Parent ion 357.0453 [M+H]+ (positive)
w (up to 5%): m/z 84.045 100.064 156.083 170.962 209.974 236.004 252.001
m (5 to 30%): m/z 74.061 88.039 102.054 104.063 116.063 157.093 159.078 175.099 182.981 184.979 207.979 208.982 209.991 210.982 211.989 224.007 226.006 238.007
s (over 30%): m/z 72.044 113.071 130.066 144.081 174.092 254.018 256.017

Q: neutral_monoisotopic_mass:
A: 356.0372
Q: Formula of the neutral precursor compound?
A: C14H17BrN2O4
Q: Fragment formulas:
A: 254.018 C11H13BrNO+, 174.092 C11H12NO+, 144.081 C10H10N+, 130.066 C9H8N+, 72.044 C3H6NO+
Q: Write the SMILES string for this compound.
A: O=C(O)CNC(=O)CN1CCOC(c2ccccc2Br)C1
Q: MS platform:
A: Bruker timsTOF Pro 2
Q: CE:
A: 40 eV
Q: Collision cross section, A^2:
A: 175.3
